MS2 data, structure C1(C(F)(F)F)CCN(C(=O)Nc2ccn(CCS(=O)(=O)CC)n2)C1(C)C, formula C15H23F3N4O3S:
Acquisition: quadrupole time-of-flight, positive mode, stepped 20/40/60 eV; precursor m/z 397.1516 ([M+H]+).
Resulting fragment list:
LARGE, 30-100%	397.1523 [C15H24F3N4O3S+]
MEDIUM, 5-30%	121.0325,128.0878 [C7H11FN+],148.0938 [C7H12F2N+],152.0690 [C6H9F3N+],168.1003 [C7H13F3N+],230.0599 [C8H12N3O3S+]
SMALL, 0-5%	204.0813
